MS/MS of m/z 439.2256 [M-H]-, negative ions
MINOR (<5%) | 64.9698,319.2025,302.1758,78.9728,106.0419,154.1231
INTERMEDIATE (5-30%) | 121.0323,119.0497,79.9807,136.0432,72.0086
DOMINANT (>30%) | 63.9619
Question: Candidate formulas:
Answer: C22H33FN2O6 (+1.4 ppm), C25H32F4O2 (-2.2 ppm), C18H32N8O3S (+2.4 ppm), C22H36N2O5S (-3.7 ppm); 56 CHNOPSFCl formulas within 5 ppm
Question: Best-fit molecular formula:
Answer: C22H36N2O5S
Question: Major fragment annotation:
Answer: 319.2025 C18H27N2O3-; 136.0432 C4H10NO2S-; 121.0323 C4H9O2S-; 119.0497 C8H7O-; 79.9807 H2NO2S-; 72.0086 C2H2NO2-; 64.9698 HO2S-; 63.9619 O2S-
Question: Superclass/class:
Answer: Organic acids and derivatives > Carboxylic acids and derivatives > Amino acids, peptides, and analogues
Question: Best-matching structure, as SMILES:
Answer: CCCCS(=O)(=O)NC(Cc1ccc(OCCCCC2CCNCC2)cc1)C(=O)O
Question: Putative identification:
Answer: tirofiban
Question: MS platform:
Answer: Orbitrap ID-X
Question: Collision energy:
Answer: 60% (normalized)
